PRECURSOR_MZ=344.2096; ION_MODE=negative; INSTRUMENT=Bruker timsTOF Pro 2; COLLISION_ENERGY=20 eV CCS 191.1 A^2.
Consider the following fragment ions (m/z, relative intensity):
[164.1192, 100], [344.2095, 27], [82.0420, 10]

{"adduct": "[M-H]-", "candidate_formulas": "C18H27N5O2 (+1.2 ppm), C15H31ClF3N3 (+2.9 ppm), C16H32N3O3P (-3.6 ppm), C13H28ClN9 (+3.6 ppm); 18 CHNOPSFCl formulas within 10 ppm", "formula": "C18H27N5O2", "precursor_ion": "C18H26N5O2-", "smiles": "Cc1noc(C)c1CC(C)NC(=O)Nc1ccnn1C1CCCCC1"}
